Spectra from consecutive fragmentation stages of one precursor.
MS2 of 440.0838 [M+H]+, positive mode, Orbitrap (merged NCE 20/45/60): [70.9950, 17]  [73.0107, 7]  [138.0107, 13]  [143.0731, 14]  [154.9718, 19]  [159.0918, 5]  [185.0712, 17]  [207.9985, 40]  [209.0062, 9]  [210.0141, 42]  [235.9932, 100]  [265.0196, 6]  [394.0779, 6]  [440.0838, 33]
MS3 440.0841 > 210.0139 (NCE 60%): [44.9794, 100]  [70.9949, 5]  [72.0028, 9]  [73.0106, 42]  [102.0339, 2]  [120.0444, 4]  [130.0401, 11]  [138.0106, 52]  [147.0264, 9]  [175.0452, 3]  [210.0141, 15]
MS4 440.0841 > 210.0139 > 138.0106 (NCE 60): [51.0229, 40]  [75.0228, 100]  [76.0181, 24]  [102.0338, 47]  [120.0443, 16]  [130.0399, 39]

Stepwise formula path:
C22H19ClN3O3S+ -(C12H10N2O3)-> C10H9ClNS+
{"formula": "C22H18ClN3O3S", "smiles": "Cc1nc(-c2ccccc2Cl)sc1C(=O)NC(Cc1c[nH]c2ccccc12)C(=O)O"}
